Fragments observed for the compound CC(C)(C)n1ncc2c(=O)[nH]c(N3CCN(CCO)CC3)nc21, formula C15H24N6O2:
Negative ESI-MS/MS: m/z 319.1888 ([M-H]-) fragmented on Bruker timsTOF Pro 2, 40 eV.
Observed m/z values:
dominant (over 30%) | 176.0574	232.1200	263.1257	319.1879
intermediate (5 to 30%) | 174.0413	206.1048	233.1163	289.1787
Ion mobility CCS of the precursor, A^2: 185.5
